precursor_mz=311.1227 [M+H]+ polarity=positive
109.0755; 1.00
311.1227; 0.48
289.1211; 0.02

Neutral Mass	310.1154
Formula	C13H13F3N6
Fragments	109.0755 C6H9N2+
Groups	pyrazole; trifluoromethyl
Smiles	Cn1cc(CCNc2nccn3nc(C(F)(F)F)cc23)cn1
Instrument	Orbitrap ID-X
Collision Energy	NCE 20%
